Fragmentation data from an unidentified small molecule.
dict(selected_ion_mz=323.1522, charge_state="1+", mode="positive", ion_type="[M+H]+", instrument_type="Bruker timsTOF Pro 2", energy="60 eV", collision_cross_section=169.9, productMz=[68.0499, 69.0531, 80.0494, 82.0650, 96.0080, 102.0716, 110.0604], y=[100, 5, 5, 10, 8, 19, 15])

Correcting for [M+H]+, the parent compound comes out at 323.1522 - 1.0073 = 322.1449 Da.
Taking C15H19FN4O3 from the 37 candidates at 10 ppm (+2.5 ppm error, RDBE 8).
Peak-by-peak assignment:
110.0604 C6H8NO+, loss of C9H12FN3O2
102.0716 C5H9FN+, loss of C10H11N3O3
96.0080 C4H2NO2+, loss of C11H18FN3O
82.0650 C5H8N+, loss of C10H12FN3O3
68.0499 C4H6N+, loss of C11H14FN3O3
Explained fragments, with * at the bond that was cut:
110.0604 *Cc1c(C)noc1C
96.0080 *C(=O)c1ccon1
Final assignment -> N-{[(2S,4S)-1-[(3,5-dimethyl-1,2-oxazol-4-yl)methyl]-4-fluoropyrrolidin-2-yl]methyl}-1,2-oxazole-3-carboxamide, C15H19FN4O3, Cc1noc(C)c1CN1CC(F)CC1CNC(=O)c1ccon1
